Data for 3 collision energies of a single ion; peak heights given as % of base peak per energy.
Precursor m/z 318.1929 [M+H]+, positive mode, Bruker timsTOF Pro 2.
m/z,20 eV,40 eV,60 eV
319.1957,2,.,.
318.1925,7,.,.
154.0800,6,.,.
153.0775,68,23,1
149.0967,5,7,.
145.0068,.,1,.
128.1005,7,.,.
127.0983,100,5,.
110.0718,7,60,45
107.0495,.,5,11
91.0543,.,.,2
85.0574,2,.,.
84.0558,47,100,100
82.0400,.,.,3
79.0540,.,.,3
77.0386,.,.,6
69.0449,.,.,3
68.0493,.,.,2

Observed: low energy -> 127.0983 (C5H11N4+) base peak; high energy -> 84.0558 (C3H6N3+) base peak.
Fragments: 153.0775 C6H9N4O+, 127.0983 C5H11N4+, 110.0718 C5H8N3+, 107.0495 C7H7O+, 84.0558 C3H6N3+
Formula: C16H23N5O2
Smiles: CCCOc1cccc(CNC(=O)NC(C)c2nncn2C)c1
